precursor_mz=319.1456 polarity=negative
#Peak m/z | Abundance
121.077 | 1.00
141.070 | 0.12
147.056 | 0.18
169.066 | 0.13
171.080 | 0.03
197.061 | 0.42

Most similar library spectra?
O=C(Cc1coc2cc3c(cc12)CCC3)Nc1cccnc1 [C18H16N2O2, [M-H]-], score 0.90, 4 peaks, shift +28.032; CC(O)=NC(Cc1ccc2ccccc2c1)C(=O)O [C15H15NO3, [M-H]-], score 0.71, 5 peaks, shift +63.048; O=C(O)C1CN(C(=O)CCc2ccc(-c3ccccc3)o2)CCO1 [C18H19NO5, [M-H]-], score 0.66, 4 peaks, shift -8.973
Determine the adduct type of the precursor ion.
[M-H]-
Neutral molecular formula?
C20H20N2O2
Give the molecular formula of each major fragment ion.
197.061 C13H9O2-; 171.080 C12H11O-; 169.066 C12H9O-; 147.056 C8H7N2O-; 141.070 C11H9-; 121.077 C7H9N2-
Which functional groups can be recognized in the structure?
amide; benzene ring; pyridine; furan
Structural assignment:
Cc1ccnc(C)c1NC(=O)Cc1coc2cc3c(cc12)CCC3
State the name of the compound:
N-(2,4-dimethylpyridin-3-yl)-2-{5H,6H,7H-indeno[5,6-b]furan-3-yl}acetamide
Instrument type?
Bruker timsTOF Pro 2
Energy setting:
40 eV
Collision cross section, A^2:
183.2
